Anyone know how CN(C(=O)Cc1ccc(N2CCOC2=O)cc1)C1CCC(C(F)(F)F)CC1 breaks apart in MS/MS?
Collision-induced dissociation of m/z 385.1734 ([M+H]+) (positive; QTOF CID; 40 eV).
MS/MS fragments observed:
176.0715|100 / 132.0817|26 / 204.0664|25 <C11H10NO3+> / 131.0678|7 <C7H9F2+> / 235.1074|5 <C12H15N2O3+> / 385.1727|5 <C19H24F3N2O3+> / 111.0612|5
